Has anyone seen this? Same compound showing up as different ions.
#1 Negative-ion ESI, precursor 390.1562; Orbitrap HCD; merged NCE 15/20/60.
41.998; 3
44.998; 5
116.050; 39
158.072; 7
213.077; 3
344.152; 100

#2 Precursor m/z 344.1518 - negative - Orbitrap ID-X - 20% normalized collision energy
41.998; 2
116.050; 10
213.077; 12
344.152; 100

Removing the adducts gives 345.1580 from 390.1562 as [M+HCOO]-; 345.1591 from 344.1518 as [M-H]-.
{"formula": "C20H19N5O", "fragments": "from the [M-H]- precursor, 213.077 C11H9N4O-; 116.050 C8H6N-", "smiles": "Cn1nccc1-c1ccc(CNC(=O)Cn2ccc3ccccc32)cn1"}
